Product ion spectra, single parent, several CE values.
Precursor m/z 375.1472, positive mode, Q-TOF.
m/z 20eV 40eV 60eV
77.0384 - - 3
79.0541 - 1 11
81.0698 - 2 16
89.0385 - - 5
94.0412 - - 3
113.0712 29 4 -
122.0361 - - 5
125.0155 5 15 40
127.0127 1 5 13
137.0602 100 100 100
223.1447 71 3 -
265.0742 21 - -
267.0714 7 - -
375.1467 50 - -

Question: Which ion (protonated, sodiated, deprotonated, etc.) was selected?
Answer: [M+H]+
Question: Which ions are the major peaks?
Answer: 265.0742 C13H14ClN2O2+, 223.1447 C12H19N2O2+, 137.0602 C8H9O2+, 125.0155 C7H6Cl+, 113.0712 C5H9N2O+, 81.0698 C6H9+, 79.0541 C6H7+
Question: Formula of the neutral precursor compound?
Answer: C20H23ClN2O3
Question: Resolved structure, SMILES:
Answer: CCc1oc(C(=O)N2CCN(C(=O)Cc3ccccc3Cl)CC2)cc1C
